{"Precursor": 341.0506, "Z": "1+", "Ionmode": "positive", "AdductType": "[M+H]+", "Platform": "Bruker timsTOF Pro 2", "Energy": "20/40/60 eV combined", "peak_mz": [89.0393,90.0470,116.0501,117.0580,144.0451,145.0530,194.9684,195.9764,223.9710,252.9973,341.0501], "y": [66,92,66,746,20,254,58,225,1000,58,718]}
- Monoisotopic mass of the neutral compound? 340.0423
- Elemental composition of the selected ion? C14H18BrN2O3+
- Peak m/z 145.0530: C9H7NO+
- What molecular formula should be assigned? C14H17BrN2O3
- Structure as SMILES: O=C(NCC1COCCO1)c1cc(Br)cnc1C1CC1
